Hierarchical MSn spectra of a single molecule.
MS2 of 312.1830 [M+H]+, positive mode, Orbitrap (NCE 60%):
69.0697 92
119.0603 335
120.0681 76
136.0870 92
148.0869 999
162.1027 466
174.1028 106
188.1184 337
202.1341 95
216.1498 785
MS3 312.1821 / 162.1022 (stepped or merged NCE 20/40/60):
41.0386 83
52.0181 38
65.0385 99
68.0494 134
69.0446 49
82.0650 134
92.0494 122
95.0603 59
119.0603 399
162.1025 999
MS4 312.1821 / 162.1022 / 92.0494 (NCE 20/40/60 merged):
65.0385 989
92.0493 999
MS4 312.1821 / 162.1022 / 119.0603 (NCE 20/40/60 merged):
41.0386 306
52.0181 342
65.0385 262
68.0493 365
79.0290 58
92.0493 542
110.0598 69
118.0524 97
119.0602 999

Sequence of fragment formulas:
C17H22N5O+, minus C8H10N2O gives C9H12N3+, minus C3H6N2 gives C6H6N+
C17H22N5O+, minus C8H10N2O gives C9H12N3+, minus C2H5N gives C7H7N2+
1. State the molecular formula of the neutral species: C17H21N5O
2. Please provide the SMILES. c1cnc(OCC2CCN(c3ccnc(C4CC4)n3)CC2)cn1
